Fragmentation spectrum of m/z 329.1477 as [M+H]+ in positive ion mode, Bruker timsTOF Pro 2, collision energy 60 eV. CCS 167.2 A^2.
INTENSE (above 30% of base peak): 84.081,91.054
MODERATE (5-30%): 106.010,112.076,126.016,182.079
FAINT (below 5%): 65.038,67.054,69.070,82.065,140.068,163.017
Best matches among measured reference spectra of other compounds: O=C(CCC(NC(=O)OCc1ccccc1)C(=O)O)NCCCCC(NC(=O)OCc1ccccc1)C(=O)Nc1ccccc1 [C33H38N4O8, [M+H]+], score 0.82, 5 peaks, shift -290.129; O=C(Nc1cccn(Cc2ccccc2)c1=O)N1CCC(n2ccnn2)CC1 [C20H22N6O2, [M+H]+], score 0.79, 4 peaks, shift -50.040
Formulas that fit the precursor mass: C11H17FN8O3 (-1.0 ppm), C16H19F3N2O2 (+1.7 ppm), C15H30Cl2OS (+3.0 ppm), C10H24N4O6S (-3.8 ppm), C12H15F3N8 (+9.9 ppm); 50 CHNOPSFCl formulas within 10 ppm
Predicted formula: C16H19F3N2O2
Identify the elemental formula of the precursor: C16H20F3N2O2+
Fragment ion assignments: 182.079 C7H11F3NO+; 126.016 C3H3F3NO+; 112.076 C6H10NO+; 106.010 C3H2F2NO+; 91.054 C7H7+; 84.081 C5H10N+; 65.038 C5H5+
How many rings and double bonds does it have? 7
Structure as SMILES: O=C(NCC(F)(F)F)C1CCCN(C(=O)Cc2ccccc2)C1
